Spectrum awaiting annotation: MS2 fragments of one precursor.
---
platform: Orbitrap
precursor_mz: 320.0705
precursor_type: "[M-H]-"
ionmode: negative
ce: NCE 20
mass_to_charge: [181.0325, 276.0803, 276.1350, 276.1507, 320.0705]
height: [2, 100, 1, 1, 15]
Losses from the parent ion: CO2 (carbon dioxide) to 276.0803
Q: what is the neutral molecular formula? C14H15N3O4S
Q: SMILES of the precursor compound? Cn1ncc(NS(=O)(=O)c2ccc3c(c2)CCC3)c1C(=O)O
